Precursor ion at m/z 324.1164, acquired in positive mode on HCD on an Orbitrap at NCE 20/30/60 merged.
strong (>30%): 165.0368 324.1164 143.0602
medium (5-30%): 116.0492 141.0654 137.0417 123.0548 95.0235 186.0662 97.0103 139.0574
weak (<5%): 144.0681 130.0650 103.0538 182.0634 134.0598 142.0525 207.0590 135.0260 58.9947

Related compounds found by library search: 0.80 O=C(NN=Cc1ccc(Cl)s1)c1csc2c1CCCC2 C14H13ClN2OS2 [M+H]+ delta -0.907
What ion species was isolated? [M+H]+
Chemical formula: C18H17N3OS
What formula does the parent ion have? C18H18N3OS+
Unsaturation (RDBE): 12
What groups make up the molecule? amide, benzene ring, indole, thiophene
Proposed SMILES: c1(C(=O)NN=Cc2c[nH]c3ccccc23)csc2c1CCCC2
